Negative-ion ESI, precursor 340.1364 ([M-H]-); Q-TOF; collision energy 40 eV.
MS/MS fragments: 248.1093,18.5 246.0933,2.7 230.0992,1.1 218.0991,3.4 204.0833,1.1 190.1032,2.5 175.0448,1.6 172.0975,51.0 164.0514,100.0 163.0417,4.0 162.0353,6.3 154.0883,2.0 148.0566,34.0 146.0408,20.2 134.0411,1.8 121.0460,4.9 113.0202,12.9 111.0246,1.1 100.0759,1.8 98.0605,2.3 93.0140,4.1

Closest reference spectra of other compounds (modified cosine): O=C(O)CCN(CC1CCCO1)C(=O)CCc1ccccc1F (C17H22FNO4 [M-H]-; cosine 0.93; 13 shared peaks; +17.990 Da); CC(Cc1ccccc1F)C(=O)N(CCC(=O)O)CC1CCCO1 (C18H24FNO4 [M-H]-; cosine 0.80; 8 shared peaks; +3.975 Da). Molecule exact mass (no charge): 341.1439. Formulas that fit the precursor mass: C17H21F2NO4 (-0.6 ppm), C14H28ClNO4S (+2.7 ppm), C13H28NO5PS (+3.2 ppm), C13H25F2N3OS2 (+8.7 ppm); 50 CHNOPSFCl formulas within 10 ppm. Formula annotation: C17H21F2NO4. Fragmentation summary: 248.1093 C14H15FNO2-; 172.0975 C8H14NO3-; 164.0514 C9H7FNO-; 121.0460 C8H6F-; 113.0202 C6H3F2-. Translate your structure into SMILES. O=C(O)CCN(CC1CCCO1)C(=O)CCc1cc(F)ccc1F.
